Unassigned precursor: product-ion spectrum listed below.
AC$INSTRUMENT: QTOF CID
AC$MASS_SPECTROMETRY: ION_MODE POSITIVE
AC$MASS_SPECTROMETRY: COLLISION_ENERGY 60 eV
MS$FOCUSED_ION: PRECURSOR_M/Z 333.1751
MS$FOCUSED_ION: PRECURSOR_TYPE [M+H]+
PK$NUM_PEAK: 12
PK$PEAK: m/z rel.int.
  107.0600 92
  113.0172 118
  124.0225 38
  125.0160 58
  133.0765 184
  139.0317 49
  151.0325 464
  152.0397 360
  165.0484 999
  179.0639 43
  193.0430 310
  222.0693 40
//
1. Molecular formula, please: C17H24N4OS
2. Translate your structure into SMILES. Cc1cn2c(CCC(=O)N3CCN(CC4CC4)CC3)csc2n1
